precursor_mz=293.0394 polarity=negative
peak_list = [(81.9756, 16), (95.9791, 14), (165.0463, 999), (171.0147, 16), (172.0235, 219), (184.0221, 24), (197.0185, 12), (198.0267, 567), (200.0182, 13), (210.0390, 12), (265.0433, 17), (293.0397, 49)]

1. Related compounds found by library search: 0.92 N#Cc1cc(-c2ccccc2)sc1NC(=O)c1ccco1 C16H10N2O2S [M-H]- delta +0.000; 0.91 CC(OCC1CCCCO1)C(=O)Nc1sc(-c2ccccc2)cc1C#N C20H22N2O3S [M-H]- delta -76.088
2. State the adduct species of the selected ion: [M-H]-
3. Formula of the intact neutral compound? C16H10N2O2S
4. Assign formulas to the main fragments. 198.0267 C11H6N2S-, 172.0235 C10H6NS-
5. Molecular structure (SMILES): N#Cc1cc(-c2ccccc2)sc1NC(=O)c1ccoc1
6. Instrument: Bruker timsTOF Pro 2
7. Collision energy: 40 eV
8. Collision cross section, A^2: 166.0
